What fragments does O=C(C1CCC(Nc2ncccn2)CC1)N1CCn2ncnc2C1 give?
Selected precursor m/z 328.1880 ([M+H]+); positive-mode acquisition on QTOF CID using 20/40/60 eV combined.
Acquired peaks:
strong (>30%): 233.140
medium (5-30%): 81.071 96.057 110.036 125.083 151.062 328.188
weak (<5%): 79.029 108.057 179.093 204.116
